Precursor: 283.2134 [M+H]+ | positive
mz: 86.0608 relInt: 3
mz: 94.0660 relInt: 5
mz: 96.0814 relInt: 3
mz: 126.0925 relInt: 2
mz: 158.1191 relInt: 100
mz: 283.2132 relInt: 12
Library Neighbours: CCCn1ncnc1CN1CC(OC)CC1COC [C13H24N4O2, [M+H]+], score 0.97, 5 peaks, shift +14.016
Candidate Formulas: C14H26N4O2 (+1.9 ppm), C11H27FN4O3 (-2.1 ppm), C9H27ClN8 (+5.0 ppm)
Formula: C14H26N4O2
Fragments: 158.1191 C8H16NO2+, 94.0660 C6H8N+
Groups: methoxy, tertiary amine, pyrrolidine
Smiles: c1(C)nnc(CN2CC(OC)CC2COC)n1CCC
Instrument: Bruker timsTOF Pro 2
Collision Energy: 20/40/60 eV combined
Ccs: 164.8
